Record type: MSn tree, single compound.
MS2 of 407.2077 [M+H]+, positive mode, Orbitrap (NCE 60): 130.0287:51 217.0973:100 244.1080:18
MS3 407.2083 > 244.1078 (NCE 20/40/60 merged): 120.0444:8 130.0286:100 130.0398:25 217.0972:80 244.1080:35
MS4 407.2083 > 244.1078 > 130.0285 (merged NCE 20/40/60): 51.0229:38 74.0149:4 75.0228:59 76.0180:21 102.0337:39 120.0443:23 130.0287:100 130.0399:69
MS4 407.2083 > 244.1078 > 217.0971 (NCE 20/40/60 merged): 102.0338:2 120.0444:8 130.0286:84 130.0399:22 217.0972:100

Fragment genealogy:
C23H27N4O3+ -(C10H13NO)-> C13H14N3O2+ -(C5H10N2O)-> C8H4NO+
C23H27N4O3+ -(C10H13NO)-> C13H14N3O2+ -(CHN)-> C12H13N2O2+
{"formula": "C23H26N4O3", "smiles": "CCc1cccc(C)c1NC(=O)Cn1nc(N2CCOCC2)c2ccccc2c1=O", "name": "N-(2-ETHYL-6-METHYLPHENYL)-2-[4-(MORPHOLIN-4-YL)-1-OXO-1,2-DIHYDROPHTHALAZIN-2-YL]ACETAMIDE"}
